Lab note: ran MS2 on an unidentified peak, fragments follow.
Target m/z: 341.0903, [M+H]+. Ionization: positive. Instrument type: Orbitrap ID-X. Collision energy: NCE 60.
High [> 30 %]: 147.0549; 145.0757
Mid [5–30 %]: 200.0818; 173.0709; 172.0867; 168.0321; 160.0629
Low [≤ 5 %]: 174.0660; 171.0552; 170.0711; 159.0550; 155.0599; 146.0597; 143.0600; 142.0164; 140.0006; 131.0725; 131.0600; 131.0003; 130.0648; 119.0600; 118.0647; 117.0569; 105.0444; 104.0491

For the [M+H]+ case the neutral comes to 341.0903 - 1.0073 = 340.0830 Da.
formula_candidates=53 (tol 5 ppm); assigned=C16H13ClN6O; error=-2.7 ppm; rdbe=13
Candidate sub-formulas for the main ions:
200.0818 C11H10N3O+, loss of C5H4ClN3
172.0867 C10H10N3+, loss of C6H4ClN3O
170.0711 C10H8N3+, loss of C6H6ClN3O
168.0321 C7H7ClN3+, loss of C9H7N3O
105.0444 C6H5N2+, loss of C10H9ClN4O
Fragment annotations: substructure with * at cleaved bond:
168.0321 *C1CN(c2ncc(Cl)cn2)C1
Structure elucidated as c1nc(N2CC(n3nc(-c4ccncc4)ccc3=O)C2)ncc1Cl; its formula is C16H13ClN6O.
